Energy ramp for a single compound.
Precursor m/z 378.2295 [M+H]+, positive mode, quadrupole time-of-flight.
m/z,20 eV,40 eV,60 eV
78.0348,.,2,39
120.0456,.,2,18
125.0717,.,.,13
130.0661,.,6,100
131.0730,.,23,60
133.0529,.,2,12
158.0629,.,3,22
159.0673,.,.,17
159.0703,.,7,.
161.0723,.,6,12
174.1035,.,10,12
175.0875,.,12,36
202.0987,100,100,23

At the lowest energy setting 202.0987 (C11H12N3O+) is the base peak; at the highest, 130.0661 (C9H8N+) is.
Q: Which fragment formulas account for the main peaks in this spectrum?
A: 202.0987 C11H12N3O+; 175.0875 C10H11N2O+; 174.1035 C10H12N3+; 161.0723 C9H9N2O+; 131.0730 C9H9N+; 130.0661 C9H8N+; 125.0717 C6H9N2O+; 78.0348 C5H4N+
Q: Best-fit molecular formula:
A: C22H27N5O
Q: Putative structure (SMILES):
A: Cc1cccc(N2CCN(Cc3c(C)nn(C)c3Oc3cccnc3)CC2)c1
